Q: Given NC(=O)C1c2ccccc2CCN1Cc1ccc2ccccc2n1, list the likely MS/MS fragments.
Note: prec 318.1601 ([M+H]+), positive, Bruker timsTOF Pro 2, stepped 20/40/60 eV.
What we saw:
{"MZ": [318.161, 273.139, 271.123, 256.113, 175.087, 144.081, 142.066, 140.050, 132.080, 130.066, 116.050, 115.055, 103.055],
 "intensity": [49, 100, 3, 3, 11, 21, 61, 10, 8, 44, 10, 34, 3],
 "label": ["C20H20N3O+", "C19H17N2+", "C19H15N2+", "C19H14N+", "C10H11N2O+", "C10H10N+", "C10H8N+", "C10H6N+", "C9H10N+", "C9H8N+", "C8H6N+", "C9H7+", "C8H7+"]}
